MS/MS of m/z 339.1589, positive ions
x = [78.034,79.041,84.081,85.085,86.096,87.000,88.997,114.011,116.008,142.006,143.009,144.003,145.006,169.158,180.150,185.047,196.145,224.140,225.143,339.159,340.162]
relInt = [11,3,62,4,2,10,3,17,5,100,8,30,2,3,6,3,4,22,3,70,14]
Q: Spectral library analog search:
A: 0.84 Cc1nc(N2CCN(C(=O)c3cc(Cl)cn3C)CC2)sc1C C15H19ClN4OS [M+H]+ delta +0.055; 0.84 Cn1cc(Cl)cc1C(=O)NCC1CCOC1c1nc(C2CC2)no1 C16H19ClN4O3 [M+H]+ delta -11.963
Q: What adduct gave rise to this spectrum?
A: [M+H]+
Q: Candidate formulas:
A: C16H23ClN4O2 (+2.0 ppm), C15H23N4O3P (+2.5 ppm), C19H21F3O2 (+6.7 ppm); 55 CHNOPSFCl formulas within 10 ppm
Q: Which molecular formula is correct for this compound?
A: C16H23ClN4O2
Q: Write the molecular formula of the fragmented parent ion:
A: C16H24ClN4O2+
Q: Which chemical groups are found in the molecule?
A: amide; lactam; tertiary amine; piperazine; aryl chloride
Q: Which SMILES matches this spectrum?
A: C1CN(C(=O)c2cc(Cl)cn2C)CCN1C1CCCCNC1=O
Q: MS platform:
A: Bruker timsTOF Pro 2
Q: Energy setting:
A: 20/40/60 eV combined
Q: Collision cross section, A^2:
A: 185.5
